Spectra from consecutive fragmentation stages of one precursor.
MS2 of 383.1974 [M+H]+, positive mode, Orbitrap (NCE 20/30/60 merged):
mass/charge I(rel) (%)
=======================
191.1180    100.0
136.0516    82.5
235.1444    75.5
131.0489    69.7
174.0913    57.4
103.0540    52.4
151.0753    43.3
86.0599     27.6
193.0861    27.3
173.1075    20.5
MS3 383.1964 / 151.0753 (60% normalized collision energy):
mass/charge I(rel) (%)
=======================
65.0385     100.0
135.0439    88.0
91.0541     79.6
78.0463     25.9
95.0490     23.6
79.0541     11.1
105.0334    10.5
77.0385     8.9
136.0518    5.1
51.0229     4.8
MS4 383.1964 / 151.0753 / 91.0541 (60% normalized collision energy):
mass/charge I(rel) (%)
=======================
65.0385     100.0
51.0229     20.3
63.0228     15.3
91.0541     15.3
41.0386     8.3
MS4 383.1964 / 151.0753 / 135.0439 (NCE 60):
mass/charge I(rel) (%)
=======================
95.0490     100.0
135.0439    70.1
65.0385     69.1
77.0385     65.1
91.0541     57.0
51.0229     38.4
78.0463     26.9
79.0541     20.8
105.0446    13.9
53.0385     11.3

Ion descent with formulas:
C22H27N2O4+, minus C13H16N2O2 gives C9H11O2+, minus C2H4O2 gives C7H7+
C22H27N2O4+, minus C13H16N2O2 gives C9H11O2+, minus CH4 gives C8H7O2+
Top-ranked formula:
C22H26N2O4
Canonical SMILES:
C(CC(=O)N1CCNC(=O)CC1c1ccccc1)c1cccc(OC)c1OC
